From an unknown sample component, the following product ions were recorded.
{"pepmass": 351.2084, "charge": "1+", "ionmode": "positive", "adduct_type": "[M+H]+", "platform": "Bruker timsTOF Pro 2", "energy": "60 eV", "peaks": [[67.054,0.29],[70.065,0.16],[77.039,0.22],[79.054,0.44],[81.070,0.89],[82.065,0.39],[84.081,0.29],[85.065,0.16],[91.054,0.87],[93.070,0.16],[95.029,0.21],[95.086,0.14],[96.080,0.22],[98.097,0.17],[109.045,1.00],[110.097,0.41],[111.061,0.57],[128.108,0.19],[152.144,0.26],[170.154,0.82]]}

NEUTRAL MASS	350.2006
PRECURSOR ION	C19H28FN2O3+
FRAGMENTS	109.045 C7H6F+; 91.054 C7H7+; 81.070 C6H9+
DIAGNOSTIC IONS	109.045 = fluorobenzyl; 91.054 = benzyl/tropylium; 84.081 = tetrahydropyridinium (piperidine type); 77.039 = phenyl
FORMULA	C19H27FN2O3
RDBE	7
GROUPS	alcohol, urea, benzene ring, piperidine, aryl fluoride
SMILES	O=C(NCc1ccc(CO)c(F)c1)N1CCC(C2CCCCO2)CC1
